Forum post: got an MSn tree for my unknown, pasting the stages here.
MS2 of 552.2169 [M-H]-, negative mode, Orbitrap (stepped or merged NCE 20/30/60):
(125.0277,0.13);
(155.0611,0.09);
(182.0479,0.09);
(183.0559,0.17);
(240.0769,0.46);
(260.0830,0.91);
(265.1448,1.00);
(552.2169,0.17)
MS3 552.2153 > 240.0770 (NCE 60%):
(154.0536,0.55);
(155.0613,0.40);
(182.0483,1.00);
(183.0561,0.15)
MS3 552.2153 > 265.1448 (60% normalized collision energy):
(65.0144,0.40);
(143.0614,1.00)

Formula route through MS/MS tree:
C30H27FN7O3- -(C17H17FN4O)-> C13H10N3O2-
C30H27FN7O3- -(C14H10FN3O3)-> C16H17N4-
- Which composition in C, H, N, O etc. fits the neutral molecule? C30H28FN7O3
- Putative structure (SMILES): CNC(=O)c1cc(Oc2ccc(NC(=O)Nc3cc(C(C)(C)C)nn3-c3ccc4ncccc4c3)c(F)c2)ccn1
- Name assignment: Rebastinib
